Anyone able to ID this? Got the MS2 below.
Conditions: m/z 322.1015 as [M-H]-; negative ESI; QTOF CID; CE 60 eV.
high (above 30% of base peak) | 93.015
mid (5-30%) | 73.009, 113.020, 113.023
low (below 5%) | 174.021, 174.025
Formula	C15H15F2N3O3
Groups	amide; benzene ring; aryl fluoride
Smiles	O=C(NCc1nnc(C2CCCOC2)o1)c1cccc(F)c1F
